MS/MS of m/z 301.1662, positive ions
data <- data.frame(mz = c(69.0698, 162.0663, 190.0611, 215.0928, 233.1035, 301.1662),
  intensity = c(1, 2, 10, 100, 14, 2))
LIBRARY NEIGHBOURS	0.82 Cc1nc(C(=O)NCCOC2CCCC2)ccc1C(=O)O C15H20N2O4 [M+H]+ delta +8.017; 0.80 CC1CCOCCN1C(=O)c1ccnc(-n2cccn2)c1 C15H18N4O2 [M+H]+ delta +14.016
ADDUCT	[M+H]+
FORMULA	C16H20N4O2
FRAGMENTS	233.1035 C11H13N4O2+, 215.0928 C11H11N4O+
RDBE	9
SMILES	CCC1(C)COCCN1C(=O)c1cc(-n2cccn2)ccn1
INSTRUMENT	Orbitrap ID-X
COLLISION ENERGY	20% (normalized)
